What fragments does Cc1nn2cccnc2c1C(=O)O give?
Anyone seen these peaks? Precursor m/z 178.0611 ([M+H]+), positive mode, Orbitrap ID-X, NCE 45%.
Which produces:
105.045 | 100.0; 160.051 | 52.5 C8H6N3O+; 178.061 | 45.1 C8H8N3O2+; 86.003 | 40.9; 132.056 | 39.4 C7H6N3+; 97.040 | 15.7; 78.034 | 9.9; 150.066 | 3.7 C7H8N3O+; 117.032 | 3.7 C6H3N3+; 106.040 | 3.1
